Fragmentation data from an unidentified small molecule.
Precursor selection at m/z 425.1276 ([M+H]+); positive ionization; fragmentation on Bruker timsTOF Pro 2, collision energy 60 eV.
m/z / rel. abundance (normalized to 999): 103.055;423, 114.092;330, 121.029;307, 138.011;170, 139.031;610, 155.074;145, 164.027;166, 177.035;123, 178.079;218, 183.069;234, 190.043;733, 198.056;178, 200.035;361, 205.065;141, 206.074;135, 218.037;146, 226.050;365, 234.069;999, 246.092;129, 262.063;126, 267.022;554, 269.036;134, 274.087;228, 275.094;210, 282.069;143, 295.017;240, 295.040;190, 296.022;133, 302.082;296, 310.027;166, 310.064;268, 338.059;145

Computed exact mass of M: 424.1190. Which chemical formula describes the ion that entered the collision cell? C23H22ClN2O4+. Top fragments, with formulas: 267.022 C16H8ClO2+; 234.069 C13H13ClNO+; 190.043 C11H9ClN+. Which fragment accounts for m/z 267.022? C16H8ClO2+. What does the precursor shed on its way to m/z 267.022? C7H14N2O2. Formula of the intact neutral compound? C23H21ClN2O4. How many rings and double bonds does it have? 14. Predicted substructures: lactam, tertiary amine, benzene ring, morpholine, aryl chloride. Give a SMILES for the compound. O=C1c2oc3ccccc3c(=O)c2C(c2cccc(Cl)c2)N1CCN1CCOCC1.
